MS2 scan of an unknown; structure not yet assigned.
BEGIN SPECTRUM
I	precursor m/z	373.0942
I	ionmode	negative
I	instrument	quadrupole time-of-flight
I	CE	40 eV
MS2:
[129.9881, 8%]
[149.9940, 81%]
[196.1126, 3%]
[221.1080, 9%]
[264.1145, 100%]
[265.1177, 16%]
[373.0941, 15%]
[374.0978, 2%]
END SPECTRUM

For [M-H]- the neutral molecule weighs 373.0942 + 1.0073 = 374.1015.
Of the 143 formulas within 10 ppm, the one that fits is C18H16F2N4OS (+0.5 ppm, RDBE 12).
Can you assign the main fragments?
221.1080 C15H13N2-, loss of C3H2F2N2OS
149.9940 C3H2F2N3S-, loss of C15H13NO
129.9881 C3HFN3S-, loss of C15H14FNO
Fragment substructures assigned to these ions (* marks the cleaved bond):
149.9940 *Nc1nnc(C(F)F)s1
The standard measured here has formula C18H16F2N4OS and structure Cc1ccc2nc3c(c(C(=O)Nc4nnc(C(F)F)s4)c2c1)CCCC3.
